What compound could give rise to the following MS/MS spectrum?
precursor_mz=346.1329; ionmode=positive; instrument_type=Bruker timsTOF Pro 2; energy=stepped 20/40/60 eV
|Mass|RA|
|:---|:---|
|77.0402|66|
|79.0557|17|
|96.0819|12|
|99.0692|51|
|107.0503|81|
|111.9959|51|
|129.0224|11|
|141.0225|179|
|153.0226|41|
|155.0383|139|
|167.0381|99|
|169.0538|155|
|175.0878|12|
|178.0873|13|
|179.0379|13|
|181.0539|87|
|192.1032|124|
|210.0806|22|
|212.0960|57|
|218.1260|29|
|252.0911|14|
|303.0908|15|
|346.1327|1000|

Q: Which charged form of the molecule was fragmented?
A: [M+H]+
Q: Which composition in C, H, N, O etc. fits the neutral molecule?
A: C18H20ClN3O2
Q: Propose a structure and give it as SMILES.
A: O(CC(=O)N1CCCN(c2ncccc2Cl)CC1)c1ccccc1
Q: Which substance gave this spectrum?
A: 1-[4-(3-chloropyridin-2-yl)-1,4-diazepan-1-yl]-2-phenoxyethan-1-one
